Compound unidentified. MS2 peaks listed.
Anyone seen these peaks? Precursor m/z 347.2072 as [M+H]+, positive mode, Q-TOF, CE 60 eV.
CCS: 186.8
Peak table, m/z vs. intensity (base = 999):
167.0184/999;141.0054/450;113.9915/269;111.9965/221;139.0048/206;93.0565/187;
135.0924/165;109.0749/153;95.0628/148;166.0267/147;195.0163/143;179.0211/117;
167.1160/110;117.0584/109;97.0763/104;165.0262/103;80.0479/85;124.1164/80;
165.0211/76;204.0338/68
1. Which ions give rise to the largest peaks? 167.1160 C9H15N2O+, 135.0924 C8H11N2+, 109.0749 C6H9N2+, 97.0763 C5H9N2+, 80.0479 C5H6N+
2. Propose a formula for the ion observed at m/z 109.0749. C6H9N2+
3. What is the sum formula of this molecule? C18H26N4O3
4. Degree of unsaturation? 8
5. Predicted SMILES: C(CN(C)C)N1CCC(CNC(=O)c2cc(-c3ccco3)on2)CC1
